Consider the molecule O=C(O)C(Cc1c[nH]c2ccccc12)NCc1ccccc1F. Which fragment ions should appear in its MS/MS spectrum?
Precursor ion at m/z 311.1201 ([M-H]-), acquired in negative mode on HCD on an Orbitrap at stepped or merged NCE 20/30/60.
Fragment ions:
strong (>30%): 72.0086 [C2H2NO2-] 311.1191 [C18H16FN2O2-]
medium (5-30%): 109.0456 [C7H6F-] 116.0502 [C8H6N-] 162.0551 [C9H8NO2-]
weak (<5%): 142.0658 [C10H8N-] 157.0764 [C10H9N2-] 186.0551 [C11H8NO2-]
